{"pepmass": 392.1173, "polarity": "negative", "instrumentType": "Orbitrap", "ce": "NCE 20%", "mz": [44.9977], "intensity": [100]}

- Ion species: [M+HCOO]-
- Anyone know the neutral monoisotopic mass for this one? 347.1191
- Predicted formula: C18H21NO4S
- Which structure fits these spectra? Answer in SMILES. CS(=O)(=O)C1CCN(C(=O)Cc2coc3cc4c(cc23)CCC4)C1
